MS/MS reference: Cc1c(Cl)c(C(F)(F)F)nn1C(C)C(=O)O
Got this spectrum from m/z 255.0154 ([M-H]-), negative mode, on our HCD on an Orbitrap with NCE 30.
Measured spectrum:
182.9935 / 100
211.0247 / 17
68.9953 / 7
